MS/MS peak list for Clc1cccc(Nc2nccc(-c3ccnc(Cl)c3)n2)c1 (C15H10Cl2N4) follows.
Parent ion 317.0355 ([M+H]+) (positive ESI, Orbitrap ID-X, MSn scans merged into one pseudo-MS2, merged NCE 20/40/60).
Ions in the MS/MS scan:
- High: 317.0355 281.0587
- Mid: 245.0819 127.0182 139.0056 65.0385 138.0104 246.0898
- Low: 75.0228 218.0712 190.0166 282.0665
